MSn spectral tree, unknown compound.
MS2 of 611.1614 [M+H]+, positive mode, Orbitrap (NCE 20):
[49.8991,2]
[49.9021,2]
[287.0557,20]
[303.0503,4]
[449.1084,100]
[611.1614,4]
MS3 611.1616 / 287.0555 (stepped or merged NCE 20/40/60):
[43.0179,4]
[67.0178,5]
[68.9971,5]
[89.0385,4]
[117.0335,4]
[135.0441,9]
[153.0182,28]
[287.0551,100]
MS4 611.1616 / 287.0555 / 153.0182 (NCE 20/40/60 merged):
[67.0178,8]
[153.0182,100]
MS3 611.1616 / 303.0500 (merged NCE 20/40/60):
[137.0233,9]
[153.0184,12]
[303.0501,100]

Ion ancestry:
C27H31O16+, minus C12H20O10 gives C15H11O6+
Q: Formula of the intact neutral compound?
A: C27H30O16
Q: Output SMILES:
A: O=c1cc(-c2ccc(OC3OC(CO)C(O)C(O)C3O)c(OC3OC(CO)C(O)C(O)C3O)c2)oc2cc(O)cc(O)c12
Q: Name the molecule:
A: Luteolin 3',4'-di-O-beta-D-glucopyranoside
